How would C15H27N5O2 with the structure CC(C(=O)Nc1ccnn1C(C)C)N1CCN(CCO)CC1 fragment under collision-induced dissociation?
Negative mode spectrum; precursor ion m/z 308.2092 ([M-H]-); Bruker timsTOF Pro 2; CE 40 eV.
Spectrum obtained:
strong (>30%): 82.0413 266.1624 308.2089
medium (5-30%): 108.0206 164.0804 178.0955
weak (<5%): 136.0536 179.1044
Ion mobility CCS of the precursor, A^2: 181.5
